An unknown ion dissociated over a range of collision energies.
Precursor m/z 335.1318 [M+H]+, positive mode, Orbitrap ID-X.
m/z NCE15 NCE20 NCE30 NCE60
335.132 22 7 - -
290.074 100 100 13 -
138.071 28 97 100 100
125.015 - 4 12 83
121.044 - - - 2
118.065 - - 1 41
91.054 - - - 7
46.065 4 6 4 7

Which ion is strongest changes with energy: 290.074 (C16H14ClFNO+) at the low end, 138.071 (C8H9FN+) at the high end.
Formula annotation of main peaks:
290.074 C16H14ClFNO+; 138.071 C8H9FN+; 118.065 C8H8N+
Which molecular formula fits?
C18H20ClFN2O
Structure, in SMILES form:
Clc1ccc(CC(=O)NCC(c2ccc(F)cc2)N(C)C)cc1
